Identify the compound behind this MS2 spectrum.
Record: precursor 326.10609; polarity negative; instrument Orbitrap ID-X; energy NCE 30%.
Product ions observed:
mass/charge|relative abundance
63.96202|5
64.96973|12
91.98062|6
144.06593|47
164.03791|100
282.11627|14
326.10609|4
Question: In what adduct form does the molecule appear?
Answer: [M-H]-
Question: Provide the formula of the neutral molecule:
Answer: C15H21NO5S
Question: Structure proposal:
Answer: Cc1cccc(C)c1CS(=O)(=O)N1CCC(OC)(C(=O)O)C1
